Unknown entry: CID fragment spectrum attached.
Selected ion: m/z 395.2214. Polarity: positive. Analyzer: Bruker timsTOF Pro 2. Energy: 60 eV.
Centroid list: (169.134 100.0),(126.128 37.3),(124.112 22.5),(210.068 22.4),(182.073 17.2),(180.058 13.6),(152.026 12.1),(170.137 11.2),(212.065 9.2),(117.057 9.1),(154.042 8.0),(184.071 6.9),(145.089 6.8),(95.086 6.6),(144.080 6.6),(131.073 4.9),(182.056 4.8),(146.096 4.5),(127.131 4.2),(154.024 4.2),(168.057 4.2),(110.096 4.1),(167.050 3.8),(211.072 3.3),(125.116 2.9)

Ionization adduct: [M+H]+. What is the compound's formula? C20H31ClN4O2. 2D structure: CN1CCCCC(CNC(=O)NCc2cc(Cl)ccc2N2CCOCC2)C1.
